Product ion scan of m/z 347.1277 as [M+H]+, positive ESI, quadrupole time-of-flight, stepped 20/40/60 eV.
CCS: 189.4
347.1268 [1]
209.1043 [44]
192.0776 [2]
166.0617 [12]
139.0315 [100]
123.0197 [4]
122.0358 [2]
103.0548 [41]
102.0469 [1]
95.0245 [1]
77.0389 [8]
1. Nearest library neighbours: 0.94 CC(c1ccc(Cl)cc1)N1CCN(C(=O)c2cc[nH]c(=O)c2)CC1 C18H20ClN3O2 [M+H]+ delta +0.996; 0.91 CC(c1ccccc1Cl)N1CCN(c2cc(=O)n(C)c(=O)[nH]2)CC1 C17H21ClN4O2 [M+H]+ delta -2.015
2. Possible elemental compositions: C22H18O4 (-0.2 ppm), C17H19ClN4O2 (+2.2 ppm), C10H24ClN4O5P (+9.1 ppm); 87 CHNOPSFCl formulas within 10 ppm
3. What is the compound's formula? C17H19ClN4O2
4. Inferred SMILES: CC(c1ccc(Cl)cc1)N1CCN(C(=O)c2ccc(=O)[nH]n2)CC1
